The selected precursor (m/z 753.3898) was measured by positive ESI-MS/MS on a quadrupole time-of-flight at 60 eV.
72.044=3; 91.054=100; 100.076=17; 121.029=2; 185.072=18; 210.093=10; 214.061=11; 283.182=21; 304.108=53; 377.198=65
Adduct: [2M+H]+
Formula: C22H24N4O2
Fragments: 377.198 C22H25N4O2+; 304.108 C18H14N3O2+; 91.054 C7H7+
Diagnostic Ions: 91.054 = benzyl/tropylium
Smiles: CCN(CC)C(=O)c1ccc(NC(=O)c2cnn(Cc3ccccc3)c2)cc1
